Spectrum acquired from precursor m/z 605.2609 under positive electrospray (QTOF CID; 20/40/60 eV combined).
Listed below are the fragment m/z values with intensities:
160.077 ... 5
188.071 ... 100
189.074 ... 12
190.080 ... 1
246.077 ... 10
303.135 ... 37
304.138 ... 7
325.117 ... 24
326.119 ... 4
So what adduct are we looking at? [2M+H]+. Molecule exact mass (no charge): 302.1267. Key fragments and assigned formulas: 303.135 C16H19N2O4+, 246.077 C13H12NO4+, 188.071 C11H10NO2+, 160.077 C10H10NO+. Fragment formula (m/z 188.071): C11H10NO2+. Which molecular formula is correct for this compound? C16H18N2O4. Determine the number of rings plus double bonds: 9. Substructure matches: ester, amide, lactam, benzene ring. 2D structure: O=C(COC(=O)c1cccc(N2CCCC2=O)c1)NC1CC1.
